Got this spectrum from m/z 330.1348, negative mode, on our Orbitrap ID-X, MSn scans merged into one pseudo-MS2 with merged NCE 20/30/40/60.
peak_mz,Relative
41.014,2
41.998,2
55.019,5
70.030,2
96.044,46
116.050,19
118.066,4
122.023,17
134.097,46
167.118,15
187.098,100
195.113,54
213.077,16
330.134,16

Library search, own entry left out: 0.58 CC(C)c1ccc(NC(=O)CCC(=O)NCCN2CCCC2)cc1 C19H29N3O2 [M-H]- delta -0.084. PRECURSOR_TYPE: [M-H]-. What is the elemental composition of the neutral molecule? C19H17N5O. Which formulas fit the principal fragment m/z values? 213.077 C11H9N4O-; 187.098 C10H11N4-; 122.023 C4H2N4O-; 116.050 C8H6N-; 96.044 C3H4N4-. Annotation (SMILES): O=C(Nc1n[nH]c(CCc2ccccc2)n1)c1ccc2cc[nH]c2c1. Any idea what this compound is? N-(5-phenethyl-1H-1,2,4-triazol-3-yl)-1H-indole-6-carboxamide.
